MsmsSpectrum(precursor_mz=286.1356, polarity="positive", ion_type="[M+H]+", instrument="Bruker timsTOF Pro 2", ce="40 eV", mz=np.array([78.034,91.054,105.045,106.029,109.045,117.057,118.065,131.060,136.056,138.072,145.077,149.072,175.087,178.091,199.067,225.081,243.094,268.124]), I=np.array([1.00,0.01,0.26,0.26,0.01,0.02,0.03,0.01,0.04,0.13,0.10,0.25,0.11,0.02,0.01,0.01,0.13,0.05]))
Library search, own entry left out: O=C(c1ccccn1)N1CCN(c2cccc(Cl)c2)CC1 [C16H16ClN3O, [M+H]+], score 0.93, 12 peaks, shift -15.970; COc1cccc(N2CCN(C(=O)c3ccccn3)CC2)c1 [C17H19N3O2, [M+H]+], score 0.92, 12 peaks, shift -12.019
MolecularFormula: C16H16FN3O
Best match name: 1-(4-fluorophenyl)-4-(pyridine-2-carbonyl)piperazine
Suggested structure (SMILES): O=C(c1ccccn1)N1CCN(c2ccc(F)cc2)CC1
